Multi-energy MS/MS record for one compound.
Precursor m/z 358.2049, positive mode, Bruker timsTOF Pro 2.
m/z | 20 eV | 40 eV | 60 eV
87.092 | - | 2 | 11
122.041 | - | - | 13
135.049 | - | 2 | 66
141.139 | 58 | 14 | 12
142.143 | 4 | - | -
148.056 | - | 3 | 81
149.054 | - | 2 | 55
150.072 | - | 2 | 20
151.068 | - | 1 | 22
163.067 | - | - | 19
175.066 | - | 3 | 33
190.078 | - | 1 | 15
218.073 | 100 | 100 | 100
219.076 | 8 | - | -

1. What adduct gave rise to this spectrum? [M+H]+
2. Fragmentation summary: 218.073 C11H9FN3O+; 190.078 C10H9FN3+; 175.066 C10H8FN2+; 163.067 C9H8FN2+; 141.139 C8H17N2+; 87.092 C4H11N2+
3. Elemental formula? C19H24FN5O
4. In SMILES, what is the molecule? C(=O)(Nc1cc(C)n(-c2cccc(F)c2)n1)N1CCN(CC2CC2)CC1
